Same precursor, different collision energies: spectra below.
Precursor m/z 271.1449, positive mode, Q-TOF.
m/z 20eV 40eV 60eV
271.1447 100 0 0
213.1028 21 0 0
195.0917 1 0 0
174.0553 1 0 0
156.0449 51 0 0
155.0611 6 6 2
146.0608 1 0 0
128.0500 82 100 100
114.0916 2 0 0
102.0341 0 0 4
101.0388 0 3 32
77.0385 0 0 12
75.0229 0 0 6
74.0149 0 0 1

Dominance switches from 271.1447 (C16H19N2O2+) to 128.0500 (C9H6N+) across the collision energy range.
1. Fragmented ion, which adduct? [M+H]+
2. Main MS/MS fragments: 213.1028 C13H13N2O+; 156.0449 C10H6NO+; 128.0500 C9H6N+; 77.0385 C6H5+
3. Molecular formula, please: C16H18N2O2
4. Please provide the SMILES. O1CC(C)N(C(=O)c2nccc3ccccc23)C(C)C1
5. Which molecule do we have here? 1-(3,5-dimethylmorpholine-4-carbonyl)isoquinoline
